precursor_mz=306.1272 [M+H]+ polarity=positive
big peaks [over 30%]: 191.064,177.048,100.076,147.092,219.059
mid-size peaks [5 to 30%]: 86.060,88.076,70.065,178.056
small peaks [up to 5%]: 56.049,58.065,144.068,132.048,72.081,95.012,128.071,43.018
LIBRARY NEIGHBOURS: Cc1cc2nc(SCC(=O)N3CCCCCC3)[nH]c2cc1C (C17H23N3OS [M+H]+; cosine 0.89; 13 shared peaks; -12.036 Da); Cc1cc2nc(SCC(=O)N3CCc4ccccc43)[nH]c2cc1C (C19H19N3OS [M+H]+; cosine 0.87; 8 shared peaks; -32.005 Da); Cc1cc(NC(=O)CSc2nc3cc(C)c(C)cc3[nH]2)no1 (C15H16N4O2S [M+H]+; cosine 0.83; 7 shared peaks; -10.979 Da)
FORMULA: C15H19N3O2S
FRAGMENTS: 219.059 C11H11N2OS+; 191.064 C10H11N2S+; 177.048 C9H9N2S+; 147.092 C9H11N2+; 100.076 C5H10NO+
NEUTRAL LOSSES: C4H9NO (morpholine) to 219.059
SMILES: Cc1ccc2[nH]c(SCC(=O)N3CCOCC3)nc2c1C
INSTRUMENT: Orbitrap ID-X
COLLISION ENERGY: NCE 60
